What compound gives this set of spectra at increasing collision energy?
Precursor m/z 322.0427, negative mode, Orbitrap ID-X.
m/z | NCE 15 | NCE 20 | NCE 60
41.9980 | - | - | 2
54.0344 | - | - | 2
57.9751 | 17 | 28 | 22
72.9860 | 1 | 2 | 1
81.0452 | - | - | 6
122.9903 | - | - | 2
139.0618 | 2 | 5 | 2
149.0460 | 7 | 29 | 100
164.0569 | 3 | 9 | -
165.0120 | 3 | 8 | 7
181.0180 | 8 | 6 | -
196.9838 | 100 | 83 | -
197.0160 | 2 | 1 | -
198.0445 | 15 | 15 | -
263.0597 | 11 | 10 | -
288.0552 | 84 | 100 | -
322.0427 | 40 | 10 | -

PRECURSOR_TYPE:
[M-H]-
Give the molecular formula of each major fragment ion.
198.0445 C6H8N5OS-, 196.9838 C7H5N2OS2-, 57.9751 CNS-
Which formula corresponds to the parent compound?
C12H13N5O2S2
Assigned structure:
Cn1nccc1C(=O)NC(=S)NNC(=O)Cc1cccs1
